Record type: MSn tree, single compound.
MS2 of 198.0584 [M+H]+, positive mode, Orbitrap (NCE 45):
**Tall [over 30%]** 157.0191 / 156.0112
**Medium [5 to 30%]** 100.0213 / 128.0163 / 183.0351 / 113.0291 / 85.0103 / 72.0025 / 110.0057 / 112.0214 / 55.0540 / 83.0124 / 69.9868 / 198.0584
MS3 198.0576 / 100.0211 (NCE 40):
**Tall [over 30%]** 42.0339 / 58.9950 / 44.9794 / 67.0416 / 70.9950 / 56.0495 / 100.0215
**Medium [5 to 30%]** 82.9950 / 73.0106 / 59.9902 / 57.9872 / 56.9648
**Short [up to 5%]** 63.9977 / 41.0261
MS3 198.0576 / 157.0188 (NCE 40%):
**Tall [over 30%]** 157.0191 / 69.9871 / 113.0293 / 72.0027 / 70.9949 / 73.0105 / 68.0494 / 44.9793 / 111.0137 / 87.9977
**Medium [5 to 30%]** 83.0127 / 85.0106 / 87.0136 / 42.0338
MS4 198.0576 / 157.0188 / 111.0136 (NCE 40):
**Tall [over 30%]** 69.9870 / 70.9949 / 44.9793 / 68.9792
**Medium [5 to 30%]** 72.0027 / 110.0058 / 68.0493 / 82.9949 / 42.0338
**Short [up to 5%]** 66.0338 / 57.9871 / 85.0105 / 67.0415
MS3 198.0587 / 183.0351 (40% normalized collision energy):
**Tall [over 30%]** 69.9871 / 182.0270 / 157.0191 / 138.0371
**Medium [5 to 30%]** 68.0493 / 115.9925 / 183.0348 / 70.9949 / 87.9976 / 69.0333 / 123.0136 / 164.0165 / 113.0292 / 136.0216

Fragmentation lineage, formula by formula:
C9H12NO2S+, minus C5H6O2 gives C4H6NS+
C9H12NO2S+, minus C3H5 gives C6H7NO2S+, minus CH2O2 gives C5H5NS+
C9H12NO2S+, minus CH3 gives C8H9NO2S+
Empirical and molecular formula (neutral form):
C9H11NO2S
Structure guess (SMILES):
Cc1nc(CC2CC2)sc1C(=O)O
